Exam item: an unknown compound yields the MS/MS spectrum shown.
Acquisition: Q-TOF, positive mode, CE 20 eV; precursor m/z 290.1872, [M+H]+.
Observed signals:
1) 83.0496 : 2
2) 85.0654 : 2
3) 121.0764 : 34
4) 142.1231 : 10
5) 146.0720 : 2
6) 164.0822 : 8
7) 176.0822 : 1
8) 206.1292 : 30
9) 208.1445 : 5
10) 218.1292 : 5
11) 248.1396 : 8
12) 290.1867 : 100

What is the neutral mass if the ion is [M+H]+? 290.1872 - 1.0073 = 289.1799 Da.
Filtering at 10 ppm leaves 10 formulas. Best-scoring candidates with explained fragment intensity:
C9H23N9S +0.7 ppm, 44%
C16H23N3O2 +3.1 ppm, 100%
C11H24ClN7 +6.1 ppm, 48%
C9H20FN9O +8.4 ppm, 90%
Fragment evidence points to C16H23N3O2; deviation +3.1 ppm, 7 rings plus double bonds.
Fragment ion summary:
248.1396 C13H18N3O2+, loss of propene (C3H6)
218.1292 C12H16N3O+, loss of C4H8O
208.1445 C11H18N3O+, loss of C5H6O
206.1292 C11H16N3O+, loss of C5H8O
164.0822 C8H10N3O+, loss of C8H14O
142.1231 C8H16NO+, loss of C8H8N2O
121.0764 C7H9N2+, loss of C9H15NO2
For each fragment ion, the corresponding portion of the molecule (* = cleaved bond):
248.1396 *c1nccc(C(=O)N(C(C)C)C2CCOCC2)n1
218.1292 *C(*)N(C(=O)c1ccnc(C2CC2)n1)C(C)C
206.1292 *N(C(=O)c1ccnc(C2CC2)n1)C(C)C
164.0822 *c1nccc(C(=O)N(*)C(C)C)n1
Best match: CC(C)N(C(=O)c1ccnc(C2CC2)n1)C1CCOCC1 [C16H23N3O2]
